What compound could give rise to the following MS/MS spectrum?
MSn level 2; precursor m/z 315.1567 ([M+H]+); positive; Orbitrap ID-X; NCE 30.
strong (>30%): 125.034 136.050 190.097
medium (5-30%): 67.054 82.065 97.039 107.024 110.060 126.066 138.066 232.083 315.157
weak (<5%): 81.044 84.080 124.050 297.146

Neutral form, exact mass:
314.1491
Elemental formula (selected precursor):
C15H19N6O2+
Fragmentation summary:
190.097 C10H12N3O+; 136.050 C6H6N3O+; 126.066 C5H8N3O+; 110.060 C6H8NO+; 107.024 C5H3N2O+; 97.039 C4H5N2O+; 82.065 C5H8N+; 67.054 C5H7+
Fragment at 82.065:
C5H8N+
Predicted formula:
C15H18N6O2
How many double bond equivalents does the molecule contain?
10
Substructures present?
amide, methoxy, aniline nitrogen, piperidine
Structure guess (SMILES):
COc1nccnc1NC1CCN(C(=O)c2cnccn2)CC1
Exam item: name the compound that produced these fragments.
3-METHOXY-N-[1-(PYRAZINE-2-CARBONYL)PIPERIDIN-4-YL]PYRAZIN-2-AMINE
